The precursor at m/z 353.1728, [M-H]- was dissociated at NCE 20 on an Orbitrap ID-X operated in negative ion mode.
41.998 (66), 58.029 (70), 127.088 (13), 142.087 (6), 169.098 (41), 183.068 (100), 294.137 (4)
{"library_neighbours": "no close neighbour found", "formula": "C18H22N6O2", "diagnostic_ions": "41.998 = cyanate", "groups": "amide; benzene ring", "smiles": "CC(C)CC(NC(C)=O)c1nc(Cc2nncn2-c2ccccc2)no1"}
